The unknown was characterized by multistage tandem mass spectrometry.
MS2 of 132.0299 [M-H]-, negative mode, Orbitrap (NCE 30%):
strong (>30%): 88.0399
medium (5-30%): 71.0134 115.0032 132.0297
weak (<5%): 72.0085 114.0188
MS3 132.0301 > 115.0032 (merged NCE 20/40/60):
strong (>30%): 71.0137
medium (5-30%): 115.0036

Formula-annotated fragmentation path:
C4H6NO4- -(H3N)-> C4H3O4-
Which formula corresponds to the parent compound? C4H7NO4. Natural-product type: Amino acids and Peptides > Small peptides. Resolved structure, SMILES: NC(CC(=O)O)C(=O)O. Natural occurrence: Caenorhabditis elegans, Homo sapiens, Escherichia coli and 20 more.
